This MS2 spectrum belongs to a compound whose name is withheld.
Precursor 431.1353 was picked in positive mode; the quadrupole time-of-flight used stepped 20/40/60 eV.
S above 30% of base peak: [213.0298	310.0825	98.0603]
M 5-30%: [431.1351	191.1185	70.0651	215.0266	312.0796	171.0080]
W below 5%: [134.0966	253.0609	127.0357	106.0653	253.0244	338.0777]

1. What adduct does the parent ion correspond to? [M+H]+
2. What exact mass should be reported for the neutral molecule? 430.1275
3. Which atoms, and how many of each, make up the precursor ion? C21H21F2N4O2S+
4. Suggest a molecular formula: C21H20F2N4O2S
5. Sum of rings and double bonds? 13
6. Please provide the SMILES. CC(C)(NCC(=O)Nc1nc(-c2ccc(F)c(F)c2)cs1)C(=O)Nc1ccccc1
